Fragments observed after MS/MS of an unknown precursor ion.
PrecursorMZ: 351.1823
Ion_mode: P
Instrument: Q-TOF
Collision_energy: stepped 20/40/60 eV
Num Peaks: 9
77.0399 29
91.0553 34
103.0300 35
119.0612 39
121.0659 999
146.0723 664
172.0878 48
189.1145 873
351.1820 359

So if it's [M+H]+, the molecule itself is 351.1823 - 1.0073 = 350.1750 Da.
Formula: C20H22N4O2, +2.1 ppm, RDBE 12 (one of 47 candidates at 10 ppm).
Assign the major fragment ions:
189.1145 C10H13N4+, loss of C10H10O2
172.0878 C10H10N3+, loss of C10H13NO2
146.0723 C8H8N3+, loss of C12H15NO2
121.0659 C8H9O+, loss of C12H14N4O; methoxybenzyl
119.0612 C7H7N2+, loss of C13H16N2O2
103.0300 C6H3N2+, loss of C14H20N2O2
91.0553 C7H7+, loss of C13H16N4O2; benzyl/tropylium
Explained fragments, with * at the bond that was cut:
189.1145 *N1CCN(c2cc(C#N)ccn2)CC1
172.0878 *CCN(CC*)c1cc(C#N)ccn1
121.0659 *Cc1ccc(OC)cc1
103.0300 *c1cc(C#N)ccn1
The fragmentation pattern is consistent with COc1ccc(CCC(=O)N2CCN(c3cc(C#N)ccn3)CC2)cc1, formula C20H22N4O2.
